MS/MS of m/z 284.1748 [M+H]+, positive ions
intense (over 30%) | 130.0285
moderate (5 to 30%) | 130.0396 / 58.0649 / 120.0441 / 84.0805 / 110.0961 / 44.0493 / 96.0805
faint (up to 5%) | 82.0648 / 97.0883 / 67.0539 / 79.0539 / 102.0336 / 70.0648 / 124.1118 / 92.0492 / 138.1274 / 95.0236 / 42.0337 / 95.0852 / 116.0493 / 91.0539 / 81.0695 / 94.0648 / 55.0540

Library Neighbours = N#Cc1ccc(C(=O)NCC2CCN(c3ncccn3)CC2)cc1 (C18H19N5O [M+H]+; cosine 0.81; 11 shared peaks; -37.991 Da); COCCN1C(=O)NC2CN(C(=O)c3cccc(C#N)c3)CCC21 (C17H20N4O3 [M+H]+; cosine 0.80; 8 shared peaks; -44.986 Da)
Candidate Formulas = C7H19F2N9O (-1.9 ppm), C17H21N3O (-3.3 ppm), C11H26ClN3O3 (+4.4 ppm); 7 CHNOPSFCl formulas within 5 ppm
Formula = C17H21N3O
Precursor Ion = C17H22N3O+
Fragments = 130.0285 C8H4NO+, 120.0441 C7H6NO+, 110.0961 C7H12N+, 96.0805 C6H10N+, 84.0805 C5H10N+, 82.0648 C5H8N+, 58.0649 C3H8N+, 44.0493 C2H6N+
Groups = amide; tertiary amine; nitrile; benzene ring; piperidine
Smiles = CN1CCCC2CN(C(=O)c3cccc(C#N)c3)CCC21
Instrument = Orbitrap ID-X
Collision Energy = 60% (normalized)
